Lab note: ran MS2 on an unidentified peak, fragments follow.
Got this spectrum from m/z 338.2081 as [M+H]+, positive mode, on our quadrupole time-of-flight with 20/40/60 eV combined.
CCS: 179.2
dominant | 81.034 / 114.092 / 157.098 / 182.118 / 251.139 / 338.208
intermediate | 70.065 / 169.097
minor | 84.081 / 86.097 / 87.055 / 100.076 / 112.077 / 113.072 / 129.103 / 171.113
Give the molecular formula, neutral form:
C17H27N3O4
Write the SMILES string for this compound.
C1CCOC1CN(Cc1ccco1)C(=O)NCCN1CCOCC1
